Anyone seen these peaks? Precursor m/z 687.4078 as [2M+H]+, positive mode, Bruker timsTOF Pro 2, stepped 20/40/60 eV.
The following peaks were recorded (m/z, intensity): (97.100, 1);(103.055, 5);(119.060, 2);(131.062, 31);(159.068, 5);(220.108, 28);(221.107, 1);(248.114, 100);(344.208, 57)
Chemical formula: C18H25N5O2. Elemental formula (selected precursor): C36H51N10O4+. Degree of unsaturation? 9. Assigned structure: CC(OC1CCCCCC1)C(=O)NCc1ccc(-c2nnn[nH]2)cc1. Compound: 2-(cycloheptyloxy)-N-{[4-(1H-1,2,3,4-tetrazol-5-yl)phenyl]methyl}propanamide.
